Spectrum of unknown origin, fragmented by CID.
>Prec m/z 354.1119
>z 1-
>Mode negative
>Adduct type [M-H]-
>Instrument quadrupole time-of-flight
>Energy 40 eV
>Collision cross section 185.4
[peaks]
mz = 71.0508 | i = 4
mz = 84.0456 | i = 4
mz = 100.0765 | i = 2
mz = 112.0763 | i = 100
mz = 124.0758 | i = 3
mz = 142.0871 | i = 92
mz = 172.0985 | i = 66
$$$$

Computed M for [M-H]-: 354.1119 + 1.0073 = 355.1192
formula_candidates=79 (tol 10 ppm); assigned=C17H22ClNO5; error=+1.5 ppm; rdbe=7
Fragment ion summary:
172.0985 C8H14NO3-, loss of C9H7ClO2
142.0871 C7H12NO2-, loss of C10H9ClO3
112.0763 C6H10NO-, loss of C11H11ClO4
84.0456 C4H6NO-, loss of C13H15ClO4
71.0508 C4H7O-, loss of C13H14ClNO4
Annotated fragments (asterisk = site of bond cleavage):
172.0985 *N(CCC(=O)O)C1CCOCC1
112.0763 *CN(*)C1CCOCC1
71.0508 *CCOCC*
Pretty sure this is O=C(O)CCN(C(=O)COCc1ccccc1Cl)C1CCOCC1 - formula checks out as C17H22ClNO5.
